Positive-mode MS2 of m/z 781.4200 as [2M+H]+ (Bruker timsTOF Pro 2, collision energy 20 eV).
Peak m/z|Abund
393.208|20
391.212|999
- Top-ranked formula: C23H26N4O2
- Write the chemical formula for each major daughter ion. 391.212 C23H27N4O2+
